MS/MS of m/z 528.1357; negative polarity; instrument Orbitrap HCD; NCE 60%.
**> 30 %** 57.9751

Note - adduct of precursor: [M+HCOO]-. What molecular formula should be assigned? C23H22FN5O4S. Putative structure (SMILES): COc1ccc(NC(=O)C2CCN(C(=O)c3nnc(C(=O)Nc4ccc(F)cc4)s3)CC2)cc1. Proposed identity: 1-{5-[(4-FLUOROPHENYL)CARBAMOYL]-1,3,4-THIADIAZOLE-2-CARBONYL}-N-(4-METHOXYPHENYL)PIPERIDINE-4-CARBOXAMIDE.
